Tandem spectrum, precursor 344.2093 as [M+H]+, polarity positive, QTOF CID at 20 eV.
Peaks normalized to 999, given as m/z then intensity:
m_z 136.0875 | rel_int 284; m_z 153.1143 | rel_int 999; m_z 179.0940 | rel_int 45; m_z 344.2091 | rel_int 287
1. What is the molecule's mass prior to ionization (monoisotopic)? 343.2008
2. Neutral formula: C18H25N5O2
3. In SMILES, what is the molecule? n1c(C)nn2c1C(NC(=O)NC(C)Cc1cccc(OC)c1)CCC2
